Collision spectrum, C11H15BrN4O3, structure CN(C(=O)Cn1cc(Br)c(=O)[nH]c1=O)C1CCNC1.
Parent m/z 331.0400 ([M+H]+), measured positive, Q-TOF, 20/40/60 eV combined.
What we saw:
0-5%: 85.077 [C4H9N2+]
5-30%: 101.108 [C5H13N2+], 104.934, 131.945, 230.940 [C6H4BrN2O3+]
30-100%: 159.940, 202.946 [C5H4BrN2O2+], 331.040 [C11H16BrN4O3+]
